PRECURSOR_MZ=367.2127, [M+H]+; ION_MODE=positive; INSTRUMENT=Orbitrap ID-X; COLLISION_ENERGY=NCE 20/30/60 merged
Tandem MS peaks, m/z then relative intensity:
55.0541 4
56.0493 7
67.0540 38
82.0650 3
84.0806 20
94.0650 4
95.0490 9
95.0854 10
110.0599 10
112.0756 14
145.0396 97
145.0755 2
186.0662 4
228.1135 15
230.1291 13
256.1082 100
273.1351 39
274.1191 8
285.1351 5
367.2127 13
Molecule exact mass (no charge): 366.2056. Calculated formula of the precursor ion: C21H27N4O2+. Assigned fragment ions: 273.1351 C14H17N4O2+, 256.1082 C14H14N3O2+, 145.0396 C8H5N2O+. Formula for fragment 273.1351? C14H17N4O2+. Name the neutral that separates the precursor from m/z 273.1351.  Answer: C7H10. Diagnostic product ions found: 84.0806 = tetrahydropyridinium (piperidine type). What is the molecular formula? C21H26N4O2. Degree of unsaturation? 11. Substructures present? urea; benzene ring; piperidine. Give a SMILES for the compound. o1nc(-c2ccccc2)nc1C1CCN(C(=O)NCCC2=CCCC2)CC1.
